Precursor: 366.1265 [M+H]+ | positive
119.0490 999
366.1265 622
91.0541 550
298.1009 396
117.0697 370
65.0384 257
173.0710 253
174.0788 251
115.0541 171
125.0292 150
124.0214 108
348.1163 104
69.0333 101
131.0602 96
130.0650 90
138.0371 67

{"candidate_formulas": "C10H17F2N9O2S (-0.5 ppm), C15H20ClN7S (+0.8 ppm), C20H19N3O2S (-1.6 ppm); 50 CHNOPSFCl formulas within 5 ppm", "formula": "C20H19N3O2S", "fragments": "348.1163 C20H18N3OS+, 298.1009 C16H16N3OS+, 174.0788 C10H10N2O+, 173.0710 C10H9N2O+, 125.0292 C6H7NS+, 124.0214 C6H6NS+, 91.0541 C7H7+, 69.0333 C4H5O+", "neutral_losses": "H2O (water) to 348.1163", "name": "N-[4-({[5-(2-METHYLPHENYL)-1,3,4-OXADIAZOL-2-YL]METHYL}SULFANYL)PHENYL]CYCLOPROPANECARBOXAMIDE", "smiles": "Cc1ccccc1-c1nnc(CSc2ccc(NC(=O)C3CC3)cc2)o1", "instrument": "Orbitrap ID-X, MSn scans merged into one pseudo-MS2", "collision_energy": "stepped or merged NCE 20/30/40/60"}
